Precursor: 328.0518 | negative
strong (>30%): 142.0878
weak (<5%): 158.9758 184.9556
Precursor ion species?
[M-H]-
Candidate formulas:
C15H17Cl2NO3 (+1.6 ppm), C13H19Cl2F2NS (+2.3 ppm), C13H16Cl2F3NO (+9.0 ppm), C12H10F3N5OS (+9.9 ppm); 85 CHNOPSFCl formulas within 10 ppm
Elemental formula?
C15H17Cl2NO3
Annotated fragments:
142.0878 C7H12NO2-
Structure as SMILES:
O=C(Cc1c(Cl)cccc1Cl)NC1(C(=O)O)CCCCC1
Instrument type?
Bruker timsTOF Pro 2
Energy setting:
40 eV
Collision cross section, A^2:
175.5
